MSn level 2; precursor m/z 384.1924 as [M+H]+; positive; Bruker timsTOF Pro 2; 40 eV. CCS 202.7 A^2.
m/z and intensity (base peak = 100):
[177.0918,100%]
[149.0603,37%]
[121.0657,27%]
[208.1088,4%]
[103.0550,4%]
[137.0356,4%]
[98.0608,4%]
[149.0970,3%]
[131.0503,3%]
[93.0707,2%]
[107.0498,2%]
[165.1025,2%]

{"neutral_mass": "383.1845", "formula": "C21H25N3O4", "smiles": "CCOc1ccc2c(c1)C(NC(=O)c1c[nH]c(C(=O)N3CCCC3)c1)CCO2"}
